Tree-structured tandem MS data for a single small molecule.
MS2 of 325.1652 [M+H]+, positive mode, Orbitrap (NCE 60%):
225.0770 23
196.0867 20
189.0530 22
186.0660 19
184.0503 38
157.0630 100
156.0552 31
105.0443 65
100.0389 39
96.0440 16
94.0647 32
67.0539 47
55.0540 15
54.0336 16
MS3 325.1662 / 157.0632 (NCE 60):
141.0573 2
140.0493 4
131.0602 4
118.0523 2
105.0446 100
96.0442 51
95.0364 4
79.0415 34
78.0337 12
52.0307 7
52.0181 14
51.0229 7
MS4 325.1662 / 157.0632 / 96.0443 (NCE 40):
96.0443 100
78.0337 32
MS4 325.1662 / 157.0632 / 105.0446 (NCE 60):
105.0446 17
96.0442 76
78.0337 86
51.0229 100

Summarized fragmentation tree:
C18H21N4O2+, minus C9H14NO2 gives C9H7N3+
FORMULA: C18H20N4O2
SMILES: O=C(c1cnc(-c2ccccn2)nc1)N(CC1CCOC1)C1CC1
